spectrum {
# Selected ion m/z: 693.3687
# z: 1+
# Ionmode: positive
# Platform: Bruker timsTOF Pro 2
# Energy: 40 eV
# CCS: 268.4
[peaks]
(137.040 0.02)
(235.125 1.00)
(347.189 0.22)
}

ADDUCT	[2M+H]+
FORMULA	C18H23FN4O2
GROUPS	amide, tertiary amine, benzene ring, piperazine, aryl fluoride
SMILES	CCCc1noc(CN2CCN(C(=O)c3ccc(C)c(F)c3)CC2)n1
